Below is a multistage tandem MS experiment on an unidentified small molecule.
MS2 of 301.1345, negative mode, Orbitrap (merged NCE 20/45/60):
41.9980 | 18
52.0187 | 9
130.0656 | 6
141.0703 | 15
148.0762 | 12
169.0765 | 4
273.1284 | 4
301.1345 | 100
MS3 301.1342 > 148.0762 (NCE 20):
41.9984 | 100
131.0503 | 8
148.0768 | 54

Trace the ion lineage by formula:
C20H17N2O- -(C11H7N)-> C9H10NO-
ADDUCT: [M-H]-
FORMULA: C20H18N2O
SMILES: O=C(CCc1ccccc1)NN=Cc1cccc2ccccc12
